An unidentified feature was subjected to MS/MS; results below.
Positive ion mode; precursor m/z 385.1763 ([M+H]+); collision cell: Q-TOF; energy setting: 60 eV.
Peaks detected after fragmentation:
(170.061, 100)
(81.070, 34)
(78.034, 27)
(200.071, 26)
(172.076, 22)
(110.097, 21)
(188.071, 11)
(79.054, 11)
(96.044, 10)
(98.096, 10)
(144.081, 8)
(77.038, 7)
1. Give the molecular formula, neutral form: C21H24N2O5
2. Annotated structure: c1ccnc(Oc2ccc(OCC(=O)NC3(C(=O)OC)CCCCC3)cc2)c1
